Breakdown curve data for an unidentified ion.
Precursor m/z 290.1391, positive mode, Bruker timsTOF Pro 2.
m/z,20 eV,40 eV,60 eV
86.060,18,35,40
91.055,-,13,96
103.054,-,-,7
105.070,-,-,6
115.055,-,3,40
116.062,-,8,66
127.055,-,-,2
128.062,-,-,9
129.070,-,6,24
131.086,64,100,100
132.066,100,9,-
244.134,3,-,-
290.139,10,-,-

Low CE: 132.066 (C5H10NO3+) most intense. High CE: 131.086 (C10H11+) most intense.
{"adduct": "[M+H]+", "formula": "C16H19NO4", "smiles": "N1(C(=O)Cc2ccc3c(c2)CCC3)CCOCC1C(=O)O", "name": "4-[2-(2,3-dihydro-1H-inden-5-yl)acetyl]morpholine-3-carboxylic acid"}
